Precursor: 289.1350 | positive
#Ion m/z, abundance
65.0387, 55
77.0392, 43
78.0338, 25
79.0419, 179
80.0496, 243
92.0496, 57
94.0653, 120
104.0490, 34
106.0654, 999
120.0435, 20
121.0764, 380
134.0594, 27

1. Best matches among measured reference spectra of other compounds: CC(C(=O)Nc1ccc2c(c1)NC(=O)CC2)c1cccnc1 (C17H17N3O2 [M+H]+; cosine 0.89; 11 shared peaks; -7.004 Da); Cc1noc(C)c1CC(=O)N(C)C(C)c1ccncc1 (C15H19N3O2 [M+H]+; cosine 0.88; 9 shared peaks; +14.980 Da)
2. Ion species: [M+H]+
3. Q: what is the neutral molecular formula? C16H17FN2O2
4. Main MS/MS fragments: 121.0764 C7H9N2+, 106.0654 C7H8N+, 80.0496 C5H6N+
5. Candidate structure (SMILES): CC(Oc1ccccc1F)C(=O)NC(C)c1ccncc1
6. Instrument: Bruker timsTOF Pro 2
7. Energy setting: 60 eV
8. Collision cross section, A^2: 171.2
